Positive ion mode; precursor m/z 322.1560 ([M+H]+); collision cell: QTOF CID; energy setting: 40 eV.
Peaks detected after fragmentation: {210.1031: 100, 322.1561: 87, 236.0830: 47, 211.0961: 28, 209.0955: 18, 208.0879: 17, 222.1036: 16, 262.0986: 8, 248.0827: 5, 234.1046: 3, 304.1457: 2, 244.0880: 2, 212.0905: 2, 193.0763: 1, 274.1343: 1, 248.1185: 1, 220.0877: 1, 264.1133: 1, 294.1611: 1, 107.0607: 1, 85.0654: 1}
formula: C19H19N3O2
groups: amide, benzene ring, imidazole
smiles: O=C(Nc1ccc2[nH]c(-c3ccccc3)nc2c1)C1CCCOC1
